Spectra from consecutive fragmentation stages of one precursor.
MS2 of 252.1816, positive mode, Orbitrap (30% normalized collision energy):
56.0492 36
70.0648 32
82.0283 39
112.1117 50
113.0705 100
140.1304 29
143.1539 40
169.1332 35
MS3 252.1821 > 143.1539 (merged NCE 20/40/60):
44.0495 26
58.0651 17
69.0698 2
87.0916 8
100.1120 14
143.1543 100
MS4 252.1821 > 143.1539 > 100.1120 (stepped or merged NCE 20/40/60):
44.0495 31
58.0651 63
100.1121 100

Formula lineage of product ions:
C12H22N5O+ -(C4H3N3O)-> C8H19N2+ -(C2H5N)-> C6H14N+
Note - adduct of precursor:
[M+H]+
Formula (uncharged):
C12H21N5O
Report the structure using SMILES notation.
CC(C)C1CN(C)CCN1C(=O)c1cnnn1C
